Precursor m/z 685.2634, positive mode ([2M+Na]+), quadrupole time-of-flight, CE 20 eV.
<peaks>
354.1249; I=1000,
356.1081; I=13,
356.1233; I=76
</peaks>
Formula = C17H21N3O2S
Fragments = 354.1249 C17H21N3NaO2S+
Rdbe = 9
